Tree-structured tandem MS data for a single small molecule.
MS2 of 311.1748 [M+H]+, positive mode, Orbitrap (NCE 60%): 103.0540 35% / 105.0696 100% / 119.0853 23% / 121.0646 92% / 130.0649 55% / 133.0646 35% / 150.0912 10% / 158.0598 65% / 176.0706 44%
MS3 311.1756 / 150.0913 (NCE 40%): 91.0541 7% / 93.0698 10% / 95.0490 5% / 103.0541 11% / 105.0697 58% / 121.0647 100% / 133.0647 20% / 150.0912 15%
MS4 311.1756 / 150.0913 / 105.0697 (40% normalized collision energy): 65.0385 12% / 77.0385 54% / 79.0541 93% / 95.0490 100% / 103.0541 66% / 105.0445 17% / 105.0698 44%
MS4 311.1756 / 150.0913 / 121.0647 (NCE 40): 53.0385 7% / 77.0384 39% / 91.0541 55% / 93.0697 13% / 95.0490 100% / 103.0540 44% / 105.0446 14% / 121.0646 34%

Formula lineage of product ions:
C19H23N2O2+, minus C10H11NO gives C9H12NO+, minus CH3NO gives C8H9+
C19H23N2O2+, minus C10H11NO gives C9H12NO+, minus CH3N gives C8H9O+
FORMULA: C19H22N2O2
SMILES: Cc1cccc(CCNC(=O)N2CCc3ccc(O)cc3C2)c1
